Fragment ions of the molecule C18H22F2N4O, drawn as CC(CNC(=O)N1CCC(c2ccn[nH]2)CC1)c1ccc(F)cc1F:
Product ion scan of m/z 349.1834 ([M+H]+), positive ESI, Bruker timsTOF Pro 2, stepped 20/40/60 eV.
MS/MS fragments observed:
81.045 (14), 95.062 (6), 107.061 (6), 135.092 (48), 150.103 (5), 152.119 (13), 178.098 (100), 349.184 (11)
CCS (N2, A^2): 174.0
